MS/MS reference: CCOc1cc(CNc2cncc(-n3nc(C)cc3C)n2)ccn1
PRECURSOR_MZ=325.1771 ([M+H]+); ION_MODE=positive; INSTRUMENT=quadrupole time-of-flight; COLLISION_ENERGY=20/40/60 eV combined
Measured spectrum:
BIG PEAKS (over 30%): 325.178 [C17H21N6O+]
MID-SIZE PEAKS (5 to 30%): 80.050 [C5H6N+] 109.053 121.066 [C8H9O+] 148.076 174.074 188.093 [C9H10N5+] 189.101 190.109 [C9H12N5+] 297.146 [C15H17N6O+]
SMALL PEAKS (up to 5%): 119.061 [C7H7N2+]
CCS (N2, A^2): 174.0
